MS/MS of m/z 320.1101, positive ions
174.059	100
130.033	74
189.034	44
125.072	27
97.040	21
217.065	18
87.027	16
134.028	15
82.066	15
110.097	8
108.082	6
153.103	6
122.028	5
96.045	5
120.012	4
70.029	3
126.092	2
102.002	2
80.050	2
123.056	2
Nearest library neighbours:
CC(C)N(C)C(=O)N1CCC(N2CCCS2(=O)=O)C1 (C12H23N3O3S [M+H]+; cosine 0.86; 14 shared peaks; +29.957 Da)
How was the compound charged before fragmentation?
[M+H]+
What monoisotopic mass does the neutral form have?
319.1024
What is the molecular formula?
C12H21N3O3S2
Canonical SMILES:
C1C(N2CCCS2(=O)=O)CCN1C(=O)N1CCSCC1
Which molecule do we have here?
2-[1-(thiomorpholine-4-carbonyl)pyrrolidin-3-yl]-1lambda6,2-thiazolidine-1,1-dione
MS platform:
Bruker timsTOF Pro 2
Collision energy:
40 eV
CCS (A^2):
164.7
